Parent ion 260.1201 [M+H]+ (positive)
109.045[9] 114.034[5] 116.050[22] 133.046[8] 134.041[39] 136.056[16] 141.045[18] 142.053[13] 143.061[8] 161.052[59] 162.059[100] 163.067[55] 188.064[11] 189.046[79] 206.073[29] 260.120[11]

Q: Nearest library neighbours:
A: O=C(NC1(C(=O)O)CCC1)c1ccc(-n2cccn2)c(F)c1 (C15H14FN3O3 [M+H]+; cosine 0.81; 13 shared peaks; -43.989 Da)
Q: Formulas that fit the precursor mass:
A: C16H18ClN (+0.2 ppm), C14H14FN3O (+2.8 ppm), C17H13N3 (+7.2 ppm), C9H17N5O2S (+9.8 ppm); 15 CHNOPSFCl formulas within 10 ppm
Q: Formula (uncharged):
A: C14H14FN3O
Q: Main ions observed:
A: 189.046 C10H6FN2O+; 162.059 C9H7FN2+; 161.052 C9H6FN2+
Q: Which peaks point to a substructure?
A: 109.045 = fluorobenzyl
Q: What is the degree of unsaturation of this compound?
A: 9
Q: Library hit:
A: N-(cyclopropylmethyl)-3-fluoro-4-(1H-pyrazol-1-yl)benzamide
Q: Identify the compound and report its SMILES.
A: C1CC1CNC(=O)c1ccc(-n2cccn2)c(F)c1
Q: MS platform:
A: Bruker timsTOF Pro 2
Q: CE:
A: 40 eV
Q: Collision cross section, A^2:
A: 166.1
